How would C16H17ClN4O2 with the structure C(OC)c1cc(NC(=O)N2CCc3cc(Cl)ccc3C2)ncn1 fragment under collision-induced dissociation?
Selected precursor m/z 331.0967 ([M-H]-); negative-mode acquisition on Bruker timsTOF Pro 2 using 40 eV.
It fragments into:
# ProductMz	height	Ion
107.049	0.087
108.057	0.142	C5H6N3-
138.067	1.000	C6H8N3O-
